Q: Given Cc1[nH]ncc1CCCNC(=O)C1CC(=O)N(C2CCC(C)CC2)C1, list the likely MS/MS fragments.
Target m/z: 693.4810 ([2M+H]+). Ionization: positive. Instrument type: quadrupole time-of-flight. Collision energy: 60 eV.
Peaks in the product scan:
[123.091, 3] "C7H11N2+"
[126.128, 29] "C8H16N+"
[140.119, 2] "C7H14N3+"
[222.125, 30] "C11H16N3O2+"
[251.151, 100] "C12H19N4O2+"
[347.244, 43] "C19H31N4O2+"
Ion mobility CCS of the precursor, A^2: 264.5
